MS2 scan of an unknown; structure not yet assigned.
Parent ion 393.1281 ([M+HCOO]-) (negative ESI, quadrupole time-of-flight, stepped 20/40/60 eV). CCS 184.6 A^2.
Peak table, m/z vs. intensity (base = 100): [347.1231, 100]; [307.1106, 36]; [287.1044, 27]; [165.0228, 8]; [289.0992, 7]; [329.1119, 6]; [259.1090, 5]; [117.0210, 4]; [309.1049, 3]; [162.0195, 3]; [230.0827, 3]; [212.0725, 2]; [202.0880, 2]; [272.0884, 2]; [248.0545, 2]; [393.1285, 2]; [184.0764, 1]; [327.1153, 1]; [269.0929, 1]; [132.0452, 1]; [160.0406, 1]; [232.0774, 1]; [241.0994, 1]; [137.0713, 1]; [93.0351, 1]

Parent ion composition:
C16H20F3N2O6-
List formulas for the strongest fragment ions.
347.1231 C15H18F3N2O4-, 329.1119 C15H16F3N2O3-, 309.1049 C15H15F2N2O3-, 289.0992 C15H14FN2O3-, 259.1090 C14H15N2O3-
Neutral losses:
CH2O2 (formic acid from the adduct) to 347.1231
Which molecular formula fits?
C15H19F3N2O4
Tentative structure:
CCc1occ(C(F)(F)F)c1C(=O)N1CC(O)C(CC(=O)NC)C1
